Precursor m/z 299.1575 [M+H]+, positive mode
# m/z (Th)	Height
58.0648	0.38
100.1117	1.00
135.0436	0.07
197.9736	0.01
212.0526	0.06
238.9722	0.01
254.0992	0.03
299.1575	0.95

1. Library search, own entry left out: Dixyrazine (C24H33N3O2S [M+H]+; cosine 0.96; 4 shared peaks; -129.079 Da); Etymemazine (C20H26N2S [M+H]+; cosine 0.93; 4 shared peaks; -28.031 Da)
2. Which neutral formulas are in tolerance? C10H18N8O3 (+0.1 ppm), C18H22N2S (-0.5 ppm), C12H21F3N2O3 (-0.7 ppm), C13H25F2O3P (-2.4 ppm), C9H22N4O7 (+4.6 ppm); 13 CHNOPSFCl formulas within 5 ppm
3. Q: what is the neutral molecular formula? C18H22N2S
4. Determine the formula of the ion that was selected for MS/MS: C18H23N2S+
5. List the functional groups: tertiary amine; aniline nitrogen; benzene ring
6. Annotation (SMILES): CC(CN(C)C)CN1c2ccccc2Sc2ccccc21
7. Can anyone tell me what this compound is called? trimeprazine
8. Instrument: Orbitrap ID-X
9. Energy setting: NCE 20%
